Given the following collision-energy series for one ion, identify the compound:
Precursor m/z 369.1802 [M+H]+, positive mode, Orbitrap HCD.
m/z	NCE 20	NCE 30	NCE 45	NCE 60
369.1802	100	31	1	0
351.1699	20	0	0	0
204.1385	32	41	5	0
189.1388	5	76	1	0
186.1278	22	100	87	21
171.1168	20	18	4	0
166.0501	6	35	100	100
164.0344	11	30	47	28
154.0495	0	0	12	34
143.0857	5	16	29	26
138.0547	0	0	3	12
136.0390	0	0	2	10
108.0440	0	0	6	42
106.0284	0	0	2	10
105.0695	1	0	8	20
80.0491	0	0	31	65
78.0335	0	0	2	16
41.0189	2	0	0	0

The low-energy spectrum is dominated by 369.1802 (C21H25N2O4+), the high-energy spectrum by 166.0501 (C8H8NO3+).
Q: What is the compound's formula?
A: C21H24N2O4
Q: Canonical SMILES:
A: COC(=O)c1cncc(C(=O)N2CCC(C(O)c3ccccc3C)CC2)c1
